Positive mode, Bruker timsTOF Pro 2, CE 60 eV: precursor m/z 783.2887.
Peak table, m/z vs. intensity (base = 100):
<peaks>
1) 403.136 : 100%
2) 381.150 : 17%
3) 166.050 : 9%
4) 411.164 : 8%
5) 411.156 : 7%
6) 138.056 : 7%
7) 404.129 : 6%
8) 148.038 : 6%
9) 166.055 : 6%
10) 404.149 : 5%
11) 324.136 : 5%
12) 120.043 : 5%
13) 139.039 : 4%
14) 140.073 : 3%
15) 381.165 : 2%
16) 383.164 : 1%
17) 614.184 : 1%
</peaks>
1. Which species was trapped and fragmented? [2M+Na]+
2. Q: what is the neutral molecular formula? C20H20N4O4
3. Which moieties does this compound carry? amide, lactam, nitrile, benzene ring, piperazine
4. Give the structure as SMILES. C1CCC(c2ocnc2C(=O)N2CCN(Cc3ccc(C#N)cc3)C(=O)C2)O1
5. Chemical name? 4-({2-oxo-4-[5-(oxolan-2-yl)-1,3-oxazole-4-carbonyl]piperazin-1-yl}methyl)benzonitrile
